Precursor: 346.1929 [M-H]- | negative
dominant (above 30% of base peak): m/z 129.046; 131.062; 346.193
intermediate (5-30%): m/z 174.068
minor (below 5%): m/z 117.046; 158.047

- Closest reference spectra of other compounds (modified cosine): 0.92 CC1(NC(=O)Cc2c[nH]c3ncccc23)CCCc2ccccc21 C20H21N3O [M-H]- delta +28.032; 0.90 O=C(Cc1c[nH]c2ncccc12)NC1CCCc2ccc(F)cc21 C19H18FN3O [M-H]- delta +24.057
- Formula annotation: C22H25N3O
- Exercise: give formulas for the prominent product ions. 174.068 C9H8N3O-, 131.062 C8H7N2-, 129.046 C8H5N2-, 117.046 C7H5N2-
- Structure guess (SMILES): CC(C)c1ccc2c(c1)C(NC(=O)Cc1c[nH]c3ncccc13)CCC2
- Instrument: Bruker timsTOF Pro 2
- Collision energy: 40 eV
- Collision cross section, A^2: 186.5
